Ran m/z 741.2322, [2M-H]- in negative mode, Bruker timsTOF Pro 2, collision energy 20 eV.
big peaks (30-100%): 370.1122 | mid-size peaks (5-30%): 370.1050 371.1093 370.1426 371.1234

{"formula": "C18H15F2N5O2", "fragments": "370.1122 C18H14F2N5O2-"}
